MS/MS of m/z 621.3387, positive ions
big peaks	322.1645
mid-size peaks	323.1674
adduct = [2M+Na]+
formula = C16H21N5O
instrument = Bruker timsTOF Pro 2
collision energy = stepped 20/40/60 eV
ccs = 251.9
